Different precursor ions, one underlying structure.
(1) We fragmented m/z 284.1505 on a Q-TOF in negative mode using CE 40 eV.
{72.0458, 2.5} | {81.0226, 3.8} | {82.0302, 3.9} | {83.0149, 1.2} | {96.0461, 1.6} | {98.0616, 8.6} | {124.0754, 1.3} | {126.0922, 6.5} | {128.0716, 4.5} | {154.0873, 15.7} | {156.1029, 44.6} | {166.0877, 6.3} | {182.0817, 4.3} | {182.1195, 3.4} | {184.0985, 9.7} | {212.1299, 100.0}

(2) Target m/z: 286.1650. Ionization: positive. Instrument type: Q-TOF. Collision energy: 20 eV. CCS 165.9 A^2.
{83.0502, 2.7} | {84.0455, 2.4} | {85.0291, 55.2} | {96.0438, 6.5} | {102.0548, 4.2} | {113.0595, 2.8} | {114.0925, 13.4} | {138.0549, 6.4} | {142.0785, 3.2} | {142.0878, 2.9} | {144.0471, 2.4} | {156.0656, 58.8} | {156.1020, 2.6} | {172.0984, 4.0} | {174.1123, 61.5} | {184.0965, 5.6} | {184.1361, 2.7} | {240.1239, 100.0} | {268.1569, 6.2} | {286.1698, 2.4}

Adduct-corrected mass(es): 285.1578 from 284.1505 as [M-H]-, 285.1577 from 286.1650 as [M+H]+.
Q: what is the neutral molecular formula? C14H23NO5. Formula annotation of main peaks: from the [M-H]- precursor, 212.1299 C11H18NO3-, 184.0985 C9H14NO3-, 156.1029 C8H14NO2-, 154.0873 C8H12NO2-, 98.0616 C5H8NO-. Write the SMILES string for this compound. CCOC1CC1C(=O)N(CCC(=O)O)C1CCOCC1.
